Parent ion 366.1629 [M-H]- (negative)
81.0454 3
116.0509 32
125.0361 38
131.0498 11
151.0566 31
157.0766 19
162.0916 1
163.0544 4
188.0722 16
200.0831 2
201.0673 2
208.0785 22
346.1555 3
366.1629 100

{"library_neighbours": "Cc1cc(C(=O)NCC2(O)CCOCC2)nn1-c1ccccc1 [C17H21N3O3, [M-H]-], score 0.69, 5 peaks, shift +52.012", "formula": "C21H22FN3O2", "fragments": "208.0785 C11H11FNO2-, 157.0766 C10H9N2-, 151.0566 C9H8FO-", "groups": "amide, alcohol, benzene ring, pyrazole, aryl fluoride", "smiles": "Cc1cc(C(=O)NCC(CO)Cc2ccccc2F)nn1-c1ccccc1", "instrument": "Bruker timsTOF Pro 2", "collision_energy": "20 eV", "ccs": "191.7"}
